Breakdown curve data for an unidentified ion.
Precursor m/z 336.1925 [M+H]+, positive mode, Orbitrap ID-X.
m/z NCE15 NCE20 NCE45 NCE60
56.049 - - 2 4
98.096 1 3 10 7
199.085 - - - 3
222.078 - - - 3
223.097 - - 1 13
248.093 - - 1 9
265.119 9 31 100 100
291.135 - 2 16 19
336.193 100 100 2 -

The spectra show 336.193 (C18H22N7+) as the strongest signal at low energy, with 265.119 (C14H13N6+) taking its place at high energy.
- What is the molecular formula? C18H21N7
- Name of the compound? 2-(4-ethylpiperazin-1-yl)-N-phenylpteridin-4-amine
- Suggested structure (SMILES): CCN1CCN(c2nc(Nc3ccccc3)c3nccnc3n2)CC1
